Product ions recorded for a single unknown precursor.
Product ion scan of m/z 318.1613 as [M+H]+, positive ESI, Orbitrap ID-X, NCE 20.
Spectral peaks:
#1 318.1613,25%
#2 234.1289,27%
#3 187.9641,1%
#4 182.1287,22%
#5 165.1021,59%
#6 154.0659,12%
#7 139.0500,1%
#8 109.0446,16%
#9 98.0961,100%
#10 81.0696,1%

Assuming [M+H]+, subtracting the adduct gives 318.1613 - 1.0073 = 317.1540 Da for the neutral.
Of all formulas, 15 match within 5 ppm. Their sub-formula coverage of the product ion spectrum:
C17H20FN3O2 +0.2 ppm, 100%
C14H21F2N3O3 -3.4 ppm, 88%
C20H19N3O +3.8 ppm, 88%
Peak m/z 109.0446 is consistent with C7H6F+, a subformula of C17H20FN3O2 but not of C20H19N3O.
With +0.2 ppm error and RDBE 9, C17H20FN3O2 fits the fragments better than the alternatives.
Product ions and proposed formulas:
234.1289 C14H17FNO+, loss of C3H4N2O
182.1287 C9H16N3O+, loss of C8H5FO
165.1021 C9H13N2O+, loss of C8H8FNO
154.0659 C8H9FNO+, loss of C9H12N2O
109.0446 C7H6F+, loss of C10H15N3O2; fluorobenzyl
98.0961 C6H12N+, loss of C11H9FN2O2
Structure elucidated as Cc1noc(C2(NC(=O)Cc3ccc(F)cc3)CCCCC2)n1; its formula is C17H20FN3O2.
